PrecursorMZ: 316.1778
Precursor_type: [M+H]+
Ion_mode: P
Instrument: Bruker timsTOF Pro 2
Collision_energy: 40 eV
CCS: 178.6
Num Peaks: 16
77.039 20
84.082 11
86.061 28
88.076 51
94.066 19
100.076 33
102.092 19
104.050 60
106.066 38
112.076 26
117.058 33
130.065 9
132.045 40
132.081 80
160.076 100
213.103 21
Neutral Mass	315.1695
Precursor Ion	C16H22N5O2+
Fragments	160.076 C10H10NO+, 132.081 C9H10N+, 132.045 C8H6NO+, 104.050 C7H6N+, 88.076 C4H10NO+
Diagnostic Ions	77.039 = phenyl
Formula	C16H21N5O2
Rdbe	9
Groups	lactam, alcohol, tertiary amine, benzene ring
Smiles	n1nc(CN(C)CCO)cn1C1CCN(c2ccccc2)C1=O
Name	3-(4-{[(2-hydroxyethyl)(methyl)amino]methyl}-1H-1,2,3-triazol-1-yl)-1-phenylpyrrolidin-2-one
